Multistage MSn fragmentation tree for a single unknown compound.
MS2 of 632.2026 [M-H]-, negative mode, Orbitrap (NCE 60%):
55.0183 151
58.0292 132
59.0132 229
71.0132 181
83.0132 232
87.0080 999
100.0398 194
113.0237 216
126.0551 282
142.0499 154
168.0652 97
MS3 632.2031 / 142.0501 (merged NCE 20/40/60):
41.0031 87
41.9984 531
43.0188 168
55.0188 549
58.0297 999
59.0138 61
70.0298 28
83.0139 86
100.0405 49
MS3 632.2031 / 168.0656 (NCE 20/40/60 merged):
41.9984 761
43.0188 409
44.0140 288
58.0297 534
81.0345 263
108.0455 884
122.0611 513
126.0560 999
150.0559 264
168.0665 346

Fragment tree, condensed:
C23H38NO19-, minus C17H30O16 gives C6H8NO3-
C23H38NO19-, minus C15H28O16 gives C8H10NO3-
{"formula": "C23H39NO19", "smiles": "CC(=O)NC1C(O)CC(OC2C(O)C(CO)OC(OC(C(O)CO)C(O)C(O)C=O)C2O)(C(=O)O)OC1C(O)C(O)CO", "name": "3'-Sialyllactose"}
